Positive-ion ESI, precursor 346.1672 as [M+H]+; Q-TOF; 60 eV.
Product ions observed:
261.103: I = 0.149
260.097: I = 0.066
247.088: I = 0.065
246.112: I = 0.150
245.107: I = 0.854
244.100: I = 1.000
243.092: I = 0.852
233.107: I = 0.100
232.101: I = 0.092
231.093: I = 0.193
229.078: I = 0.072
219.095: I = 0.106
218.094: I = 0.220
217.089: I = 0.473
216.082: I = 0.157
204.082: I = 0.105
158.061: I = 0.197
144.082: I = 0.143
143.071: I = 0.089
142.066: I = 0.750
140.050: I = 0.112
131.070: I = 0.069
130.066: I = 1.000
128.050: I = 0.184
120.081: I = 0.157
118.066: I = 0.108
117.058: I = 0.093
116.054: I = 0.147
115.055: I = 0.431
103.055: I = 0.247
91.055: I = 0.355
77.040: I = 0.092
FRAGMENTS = 245.107 C17H13N2+, 244.100 C17H12N2+, 243.092 C17H11N2+, 142.066 C10H8N+, 130.066 C9H8N+
DIAGNOSTIC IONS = 91.055 = benzyl/tropylium
FORMULA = C20H19N5O
GROUPS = methoxy, aniline nitrogen, benzene ring, pyridine
SMILES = COc1nc2ccccc2cc1CNc1cccc(Cn2cnnc2)c1
